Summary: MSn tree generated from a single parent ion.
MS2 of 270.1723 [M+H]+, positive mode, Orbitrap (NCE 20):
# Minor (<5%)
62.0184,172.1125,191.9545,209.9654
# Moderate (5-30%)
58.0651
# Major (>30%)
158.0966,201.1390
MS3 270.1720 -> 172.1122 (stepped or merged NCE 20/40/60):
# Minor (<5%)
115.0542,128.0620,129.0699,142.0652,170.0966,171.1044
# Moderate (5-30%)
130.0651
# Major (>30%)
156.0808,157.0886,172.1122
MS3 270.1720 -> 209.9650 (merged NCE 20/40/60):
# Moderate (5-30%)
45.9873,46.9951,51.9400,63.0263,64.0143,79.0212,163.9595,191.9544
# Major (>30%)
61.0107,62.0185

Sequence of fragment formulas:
C15H20N5+ -(C3H6N4)-> C12H14N+
{"formula": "C15H19N5", "class": "Tryptamines and derivatives", "name": "rizatriptan", "smiles": "CN(C)CCc1c[nH]c2ccc(Cn3cncn3)cc12"}
